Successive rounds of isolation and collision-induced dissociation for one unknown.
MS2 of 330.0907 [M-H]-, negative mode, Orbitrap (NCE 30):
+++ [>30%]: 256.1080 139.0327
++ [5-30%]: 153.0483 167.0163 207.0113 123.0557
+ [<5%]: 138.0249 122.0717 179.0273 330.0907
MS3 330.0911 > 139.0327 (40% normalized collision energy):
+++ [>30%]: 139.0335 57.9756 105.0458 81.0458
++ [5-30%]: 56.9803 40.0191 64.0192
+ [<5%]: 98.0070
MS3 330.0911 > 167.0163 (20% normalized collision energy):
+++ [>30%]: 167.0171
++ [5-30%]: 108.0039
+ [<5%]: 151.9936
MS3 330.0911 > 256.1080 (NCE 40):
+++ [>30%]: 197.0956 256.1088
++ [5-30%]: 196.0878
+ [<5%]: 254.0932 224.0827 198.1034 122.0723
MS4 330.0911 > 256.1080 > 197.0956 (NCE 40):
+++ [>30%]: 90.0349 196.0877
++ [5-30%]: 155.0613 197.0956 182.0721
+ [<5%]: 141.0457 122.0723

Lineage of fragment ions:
C16H16N3O3S- -(C10H9NO3)-> C6H7N2S-
Q: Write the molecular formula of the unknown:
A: C16H17N3O3S
Q: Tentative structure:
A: COC(=O)c1cccc(NC(=O)CSc2cc(C)nc(C)n2)c1
